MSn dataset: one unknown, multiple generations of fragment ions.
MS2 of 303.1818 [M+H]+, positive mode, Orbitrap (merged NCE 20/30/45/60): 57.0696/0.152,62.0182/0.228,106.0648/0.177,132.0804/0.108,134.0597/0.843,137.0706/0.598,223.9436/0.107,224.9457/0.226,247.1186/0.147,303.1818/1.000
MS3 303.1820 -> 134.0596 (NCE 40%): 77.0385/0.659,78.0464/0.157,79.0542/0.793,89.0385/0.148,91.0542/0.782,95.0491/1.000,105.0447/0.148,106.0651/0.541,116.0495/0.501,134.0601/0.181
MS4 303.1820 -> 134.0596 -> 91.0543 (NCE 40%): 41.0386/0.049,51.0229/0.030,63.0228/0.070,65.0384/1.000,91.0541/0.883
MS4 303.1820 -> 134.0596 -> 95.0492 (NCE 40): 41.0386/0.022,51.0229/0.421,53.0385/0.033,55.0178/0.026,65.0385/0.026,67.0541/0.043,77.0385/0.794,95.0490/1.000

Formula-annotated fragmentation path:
C16H23N4O2+ -(C8H15N3O)-> C8H8NO+ -(CHNO)-> C7H7+
C16H23N4O2+ -(C8H15N3O)-> C8H8NO+ -(C2HN)-> C6H7O+
{"formula": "C16H22N4O2", "smiles": "CNc1ccccc1C(=O)N1CCC(N2CCNC2=O)CC1", "name": "1-{1-[2-(methylamino)benzoyl]piperidin-4-yl}imidazolidin-2-one"}
